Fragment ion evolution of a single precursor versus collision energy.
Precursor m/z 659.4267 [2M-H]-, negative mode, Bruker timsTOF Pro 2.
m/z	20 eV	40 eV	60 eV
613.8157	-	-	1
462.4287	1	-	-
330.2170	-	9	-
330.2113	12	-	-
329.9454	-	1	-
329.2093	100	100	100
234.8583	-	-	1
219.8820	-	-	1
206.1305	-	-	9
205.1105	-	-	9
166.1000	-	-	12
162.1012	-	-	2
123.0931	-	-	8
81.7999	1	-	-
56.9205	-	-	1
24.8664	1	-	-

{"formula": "C17H26N6O", "smiles": "CC(C)Cc1cc(C(=O)NC2CCc3nnc(C(C)C)n3C2)[nH]n1"}
